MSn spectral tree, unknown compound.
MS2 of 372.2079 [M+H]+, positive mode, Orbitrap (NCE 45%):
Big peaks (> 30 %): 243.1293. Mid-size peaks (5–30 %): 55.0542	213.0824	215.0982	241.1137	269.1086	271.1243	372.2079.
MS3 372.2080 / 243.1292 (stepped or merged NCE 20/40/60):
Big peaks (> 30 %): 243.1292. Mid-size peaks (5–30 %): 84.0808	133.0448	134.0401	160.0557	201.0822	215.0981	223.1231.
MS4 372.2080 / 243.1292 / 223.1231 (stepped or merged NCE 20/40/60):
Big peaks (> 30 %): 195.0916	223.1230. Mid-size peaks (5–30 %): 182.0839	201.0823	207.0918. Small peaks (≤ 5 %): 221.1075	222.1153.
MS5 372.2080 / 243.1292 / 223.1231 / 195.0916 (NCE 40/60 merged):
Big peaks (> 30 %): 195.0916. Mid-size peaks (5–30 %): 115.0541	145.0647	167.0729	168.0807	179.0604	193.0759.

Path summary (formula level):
C21H27FN3O2+, minus C6H11NO2 gives C15H16FN2+, minus FH gives C15H15N2+, minus C2H4 gives C13H11N2+
Formula: C21H26FN3O2
Smiles: COCc1cc(N2CCCC(C(=O)NCC3CC3)C2)c2cc(F)ccc2n1
